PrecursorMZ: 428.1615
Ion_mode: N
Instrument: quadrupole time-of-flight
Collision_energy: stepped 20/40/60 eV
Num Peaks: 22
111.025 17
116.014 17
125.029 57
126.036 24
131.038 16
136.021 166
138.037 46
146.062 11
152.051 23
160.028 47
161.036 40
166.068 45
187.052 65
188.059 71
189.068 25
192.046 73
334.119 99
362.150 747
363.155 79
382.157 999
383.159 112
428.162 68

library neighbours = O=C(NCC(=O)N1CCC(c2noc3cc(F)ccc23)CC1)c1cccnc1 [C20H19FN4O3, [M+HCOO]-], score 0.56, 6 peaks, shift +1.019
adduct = [M+HCOO]-
candidate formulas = C21H22FN3O3 (-3.2 ppm), C16H25F4N3OS (-5.6 ppm), C9H25F3N7O4P (-6.5 ppm); 81 CHNOPSFCl formulas within 10 ppm
formula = C21H22FN3O3
fragments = 382.157 C21H21FN3O3-; 362.150 C21H20N3O3-; 136.021 C7H3FNO-
smiles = O=C(CN1CCOc2cccc(F)c21)NCc1cccc(C(=O)NC2CC2)c1
name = N-cyclopropyl-3-{[2-(5-fluoro-3,4-dihydro-2H-1,4-benzoxazin-4-yl)acetamido]methyl}benzamide
